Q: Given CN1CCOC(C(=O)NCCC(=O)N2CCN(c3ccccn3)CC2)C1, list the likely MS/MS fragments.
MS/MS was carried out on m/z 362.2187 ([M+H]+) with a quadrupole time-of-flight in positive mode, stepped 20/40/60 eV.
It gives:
over 30%: 362.219,100.076,164.119
5 to 30%: 121.077,199.108,218.130,145.098
up to 5%: 147.093,70.066,157.096,72.082
Collision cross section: 184.3
